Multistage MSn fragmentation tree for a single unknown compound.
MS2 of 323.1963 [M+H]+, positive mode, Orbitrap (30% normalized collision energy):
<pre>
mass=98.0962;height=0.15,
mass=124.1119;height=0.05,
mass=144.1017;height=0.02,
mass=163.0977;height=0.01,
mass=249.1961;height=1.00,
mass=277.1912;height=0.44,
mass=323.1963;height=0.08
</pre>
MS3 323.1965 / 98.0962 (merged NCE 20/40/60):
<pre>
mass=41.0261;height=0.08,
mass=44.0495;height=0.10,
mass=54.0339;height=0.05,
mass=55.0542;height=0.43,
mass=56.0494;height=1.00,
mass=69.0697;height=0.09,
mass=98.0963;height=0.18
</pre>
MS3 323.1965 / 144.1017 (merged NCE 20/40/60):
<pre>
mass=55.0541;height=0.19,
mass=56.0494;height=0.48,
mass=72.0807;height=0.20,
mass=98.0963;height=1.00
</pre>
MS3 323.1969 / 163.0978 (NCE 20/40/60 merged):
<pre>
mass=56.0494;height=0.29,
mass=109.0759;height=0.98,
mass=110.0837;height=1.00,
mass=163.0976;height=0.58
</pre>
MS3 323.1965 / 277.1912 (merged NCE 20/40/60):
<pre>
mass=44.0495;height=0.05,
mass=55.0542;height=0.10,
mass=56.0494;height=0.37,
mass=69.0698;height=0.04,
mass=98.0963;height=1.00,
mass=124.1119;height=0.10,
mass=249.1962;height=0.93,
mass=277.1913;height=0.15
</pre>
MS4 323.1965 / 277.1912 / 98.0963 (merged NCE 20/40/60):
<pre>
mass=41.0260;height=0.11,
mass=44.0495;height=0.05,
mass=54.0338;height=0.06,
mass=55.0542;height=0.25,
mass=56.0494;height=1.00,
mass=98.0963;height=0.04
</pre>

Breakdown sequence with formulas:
C17H27N2O4+, minus C11H15NO4 gives C6H12N+
C17H27N2O4+, minus C10H13NO2 gives C7H14NO2+
C17H27N2O4+, minus CH2O2 gives C16H25N2O2+, minus C10H13NO2 gives C6H12N+
Q: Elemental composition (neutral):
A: C17H26N2O4
Q: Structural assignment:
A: C12CC3CCCCC3N1C(=O)C(C)N(C(CCC)C(=O)O)C2=O
Q: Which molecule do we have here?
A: Perindoprilat Lactam A
